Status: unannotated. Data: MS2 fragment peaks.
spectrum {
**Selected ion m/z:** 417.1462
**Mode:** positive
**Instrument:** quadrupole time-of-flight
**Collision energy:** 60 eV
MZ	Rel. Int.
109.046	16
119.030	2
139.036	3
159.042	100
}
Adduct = [M+H]+
Precursor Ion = C19H24F3N2O3S+
Formula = C19H23F3N2O3S
Rdbe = 8
Smiles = O=C1CCC2CN(S(=O)(=O)Cc3cccc(C(F)(F)F)c3)CCC2N1C1CC1
